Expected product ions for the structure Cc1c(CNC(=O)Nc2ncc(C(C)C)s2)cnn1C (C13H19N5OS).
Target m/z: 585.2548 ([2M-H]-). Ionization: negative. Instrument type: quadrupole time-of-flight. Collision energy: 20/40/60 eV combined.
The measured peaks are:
97.9952,5 C3H2N2S-
99.0032,4 C3H3N2S-
141.0493,43 C6H9N2S-
292.1239,100 C13H18N5OS-
